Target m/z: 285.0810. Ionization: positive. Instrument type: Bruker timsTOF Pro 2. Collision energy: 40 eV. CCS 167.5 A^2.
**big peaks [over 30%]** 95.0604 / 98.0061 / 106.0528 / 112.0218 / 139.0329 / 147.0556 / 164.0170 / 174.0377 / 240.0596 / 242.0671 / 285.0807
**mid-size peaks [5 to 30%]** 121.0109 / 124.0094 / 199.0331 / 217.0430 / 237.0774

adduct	[M+H]+
precursor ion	C14H13N4OS+
formula	C14H12N4OS
smiles	Cn1cc(-c2csc(-c3cccc(C(N)=O)c3)n2)cn1
name	3-[4-(1-methyl-1H-pyrazol-4-yl)-1,3-thiazol-2-yl]benzamide
